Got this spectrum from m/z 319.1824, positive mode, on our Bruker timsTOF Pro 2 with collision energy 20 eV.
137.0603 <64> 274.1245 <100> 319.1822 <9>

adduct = [M+H]+
neutral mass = 318.1744
formula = C18H23FN2O2
fragments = 274.1245 C16H17FNO2+, 137.0603 C8H9O2+
rdbe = 8
smiles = C(=O)(NCC(c1cccc(F)c1)N(C)C)c1c(C)oc(C)c1C
